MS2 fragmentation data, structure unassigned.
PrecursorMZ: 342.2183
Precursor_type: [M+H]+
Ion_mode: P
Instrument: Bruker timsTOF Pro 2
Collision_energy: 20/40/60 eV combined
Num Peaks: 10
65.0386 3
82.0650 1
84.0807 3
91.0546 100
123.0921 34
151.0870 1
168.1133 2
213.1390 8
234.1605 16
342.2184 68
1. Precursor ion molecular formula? C20H28N3O2+
2. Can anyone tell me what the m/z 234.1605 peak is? C13H20N3O+
3. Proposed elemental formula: C20H27N3O2
4. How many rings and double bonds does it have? 9
5. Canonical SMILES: Cc1n[nH]c(C)c1C(C)C(=O)NC1CCCC1OCc1ccccc1
